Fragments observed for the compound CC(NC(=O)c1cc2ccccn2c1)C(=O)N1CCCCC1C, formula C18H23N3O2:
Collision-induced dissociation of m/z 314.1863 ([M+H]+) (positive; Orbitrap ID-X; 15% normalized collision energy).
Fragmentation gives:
(100.1119 999)
(215.0814 276)
(187.0864 100)
(144.0444 59)
